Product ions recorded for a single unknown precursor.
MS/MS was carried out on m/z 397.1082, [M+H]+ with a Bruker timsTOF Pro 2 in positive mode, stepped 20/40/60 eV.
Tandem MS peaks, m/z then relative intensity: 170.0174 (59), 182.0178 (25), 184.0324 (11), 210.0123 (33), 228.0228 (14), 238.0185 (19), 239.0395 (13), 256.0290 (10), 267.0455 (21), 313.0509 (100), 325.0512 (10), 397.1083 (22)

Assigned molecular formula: C17H18ClFN4O4. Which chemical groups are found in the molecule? carboxylic acid; amide; benzene ring; aryl fluoride; aryl chloride. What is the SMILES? Cc1c(C(=O)N(CC(=O)O)C2CCOCC2)nnn1-c1ccc(F)c(Cl)c1.
